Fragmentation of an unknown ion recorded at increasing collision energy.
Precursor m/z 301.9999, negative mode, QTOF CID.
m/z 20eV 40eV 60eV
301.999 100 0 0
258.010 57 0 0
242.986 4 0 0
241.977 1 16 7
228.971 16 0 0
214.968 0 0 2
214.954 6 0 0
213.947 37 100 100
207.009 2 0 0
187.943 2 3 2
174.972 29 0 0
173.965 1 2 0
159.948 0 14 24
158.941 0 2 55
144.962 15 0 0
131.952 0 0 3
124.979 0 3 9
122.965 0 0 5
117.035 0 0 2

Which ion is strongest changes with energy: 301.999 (C12H10Cl2NO4-) at the low end, 213.947 (C8H2Cl2NO2-) at the high end.
adduct	[M-H]-
fragments	258.010 C11H10Cl2NO2-, 241.977 C10H6Cl2NO2-, 213.947 C8H2Cl2NO2-, 174.972 C7H5Cl2O-, 159.948 C6H2Cl2O-, 158.941 C6HCl2O-, 144.962 C6H3Cl2-
formula	C12H11Cl2NO4
name	1-(3,5-dichloro-4-methoxybenzamido)cyclopropane-1-carboxylic acid
smiles	O=C(NC1(C(=O)O)CC1)c1cc(Cl)c(OC)c(Cl)c1
